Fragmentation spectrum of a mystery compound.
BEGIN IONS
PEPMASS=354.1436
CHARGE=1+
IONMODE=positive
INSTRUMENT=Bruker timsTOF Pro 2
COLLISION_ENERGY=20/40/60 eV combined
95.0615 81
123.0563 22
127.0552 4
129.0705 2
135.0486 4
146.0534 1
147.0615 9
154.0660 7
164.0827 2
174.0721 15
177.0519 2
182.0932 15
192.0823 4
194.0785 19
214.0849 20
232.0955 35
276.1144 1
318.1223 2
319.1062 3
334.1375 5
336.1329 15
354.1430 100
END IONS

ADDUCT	[M+H]+
FORMULA	C17H18F3N3O2
SMILES	Cn1ccc(CC(=O)N2CC(O)CC2c2ccccc2C(F)(F)F)n1
